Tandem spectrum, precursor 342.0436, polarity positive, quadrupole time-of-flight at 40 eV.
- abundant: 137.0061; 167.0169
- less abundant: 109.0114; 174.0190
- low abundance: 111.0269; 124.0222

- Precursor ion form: [M+H]+
- Candidate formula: C15H13F2NO2S2
- Major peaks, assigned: 174.0190 C7H6F2NS+; 167.0169 C8H7O2S+; 137.0061 C7H5OS+
- Fragment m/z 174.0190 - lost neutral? C8H8O2S
- Structure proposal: O=C(Nc1ccc(SC(F)F)cc1)c1cc2c(s1)CCOC2
- Identified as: N-{4-[(difluoromethyl)sulfanyl]phenyl}-4H,6H,7H-thieno[3,2-c]pyran-2-carboxamide
